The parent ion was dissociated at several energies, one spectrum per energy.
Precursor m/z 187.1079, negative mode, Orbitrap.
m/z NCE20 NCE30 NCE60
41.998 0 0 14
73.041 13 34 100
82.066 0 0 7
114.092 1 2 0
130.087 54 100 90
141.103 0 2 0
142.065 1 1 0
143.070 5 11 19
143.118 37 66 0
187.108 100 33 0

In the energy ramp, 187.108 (C8H15N2O3-) starts as the base peak and 73.041 (C2H5N2O-) ends as it.
ADDUCT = [M-H]-
FORMULA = C8H16N2O3
SMILES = CC(C)CC(NC(=O)CN)C(=O)O
NAME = Glycyl-L-leucine
